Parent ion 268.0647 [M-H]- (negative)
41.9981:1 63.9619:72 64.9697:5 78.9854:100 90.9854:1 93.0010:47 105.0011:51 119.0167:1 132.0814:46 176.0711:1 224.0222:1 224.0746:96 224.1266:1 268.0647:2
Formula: C12H15NO4S. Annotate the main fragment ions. 224.0746 C11H14NO2S-, 78.9854 CH3O2S-, 63.9619 O2S-. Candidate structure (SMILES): O=C(O)C(c1ccccc1)N1CCS(=O)(=O)CC1. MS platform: Orbitrap ID-X. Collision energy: stepped or merged NCE 15/20/60.
